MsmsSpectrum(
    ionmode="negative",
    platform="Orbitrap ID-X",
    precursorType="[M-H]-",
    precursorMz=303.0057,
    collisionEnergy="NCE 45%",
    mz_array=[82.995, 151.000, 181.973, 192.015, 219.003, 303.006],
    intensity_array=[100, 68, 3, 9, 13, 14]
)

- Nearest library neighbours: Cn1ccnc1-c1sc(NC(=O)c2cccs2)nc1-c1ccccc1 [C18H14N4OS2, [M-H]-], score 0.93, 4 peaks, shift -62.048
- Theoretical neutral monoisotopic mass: 304.0140
- MolecularFormula: C14H9FN2OS2
- Compound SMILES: O=C(Nc1nc(-c2ccc(F)cc2)cs1)c1cccs1
